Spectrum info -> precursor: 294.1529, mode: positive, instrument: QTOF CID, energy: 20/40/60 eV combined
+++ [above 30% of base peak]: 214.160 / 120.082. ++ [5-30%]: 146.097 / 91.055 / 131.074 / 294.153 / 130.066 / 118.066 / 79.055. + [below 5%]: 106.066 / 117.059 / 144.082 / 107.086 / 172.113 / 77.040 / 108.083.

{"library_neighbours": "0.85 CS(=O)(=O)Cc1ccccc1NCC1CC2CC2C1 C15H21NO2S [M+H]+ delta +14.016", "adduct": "[M+H]+", "formula": "C16H23NO2S", "precursor_ion": "C16H24NO2S+", "fragments": "214.160 C15H20N+; 146.097 C10H12N+; 131.074 C9H9N+; 120.082 C8H10N+; 91.055 C7H7+", "smiles": "c1cccc(CS(C)(=O)=O)c1NCC1CCC2CC2C1"}
